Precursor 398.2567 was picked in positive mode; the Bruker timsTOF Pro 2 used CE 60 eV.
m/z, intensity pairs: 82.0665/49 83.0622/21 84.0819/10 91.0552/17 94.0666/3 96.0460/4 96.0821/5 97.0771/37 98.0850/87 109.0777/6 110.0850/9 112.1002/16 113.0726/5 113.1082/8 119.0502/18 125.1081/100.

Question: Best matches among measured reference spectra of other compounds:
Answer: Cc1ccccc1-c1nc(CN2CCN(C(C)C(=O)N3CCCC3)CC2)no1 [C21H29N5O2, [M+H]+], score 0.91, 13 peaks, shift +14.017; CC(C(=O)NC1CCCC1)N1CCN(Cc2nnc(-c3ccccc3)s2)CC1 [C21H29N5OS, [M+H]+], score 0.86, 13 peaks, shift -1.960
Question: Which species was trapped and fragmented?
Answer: [M+H]+
Question: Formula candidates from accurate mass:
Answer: C19H32FN5O3 (+1.3 ppm), C22H31N5O2 (+4.1 ppm), C20H41Cl2NO2 (-5.1 ppm); 36 CHNOPSFCl formulas within 10 ppm
Question: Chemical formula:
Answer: C22H31N5O2
Question: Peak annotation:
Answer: 125.1081 C7H13N2+; 98.0850 C5H10N2+; 82.0665 C5H8N+
Question: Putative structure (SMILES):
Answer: N1(C(C)C(=O)NC2CCCC2)CCN(Cc2noc(-c3ccccc3C)n2)CC1
